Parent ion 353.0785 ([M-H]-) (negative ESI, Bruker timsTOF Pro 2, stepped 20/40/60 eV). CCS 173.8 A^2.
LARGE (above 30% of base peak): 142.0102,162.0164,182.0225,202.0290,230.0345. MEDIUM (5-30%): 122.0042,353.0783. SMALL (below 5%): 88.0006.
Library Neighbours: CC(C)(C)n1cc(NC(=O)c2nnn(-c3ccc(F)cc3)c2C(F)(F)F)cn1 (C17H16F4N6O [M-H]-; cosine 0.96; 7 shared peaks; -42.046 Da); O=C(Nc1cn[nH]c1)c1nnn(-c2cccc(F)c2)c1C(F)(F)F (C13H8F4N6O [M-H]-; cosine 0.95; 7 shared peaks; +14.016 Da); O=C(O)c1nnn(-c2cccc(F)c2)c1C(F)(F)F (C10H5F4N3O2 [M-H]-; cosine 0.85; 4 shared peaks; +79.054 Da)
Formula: C14H10F4N6O
Fragments: 230.0345 C9H4F4N3-
Smiles: Cn1cc(NC(=O)c2nnn(-c3ccc(F)cc3)c2C(F)(F)F)cn1
